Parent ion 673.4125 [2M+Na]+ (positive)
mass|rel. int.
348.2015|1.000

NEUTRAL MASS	325.2114
FORMULA	C15H27N5O3
INSTRUMENT	Bruker timsTOF Pro 2
COLLISION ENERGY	40 eV
CCS	263.7
